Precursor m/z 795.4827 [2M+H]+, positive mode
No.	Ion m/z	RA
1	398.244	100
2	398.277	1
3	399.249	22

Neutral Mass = 397.2365
Formula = C23H31N3O3
Rdbe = 10
Instrument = Bruker timsTOF Pro 2
Collision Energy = 20 eV
Ccs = 289.2
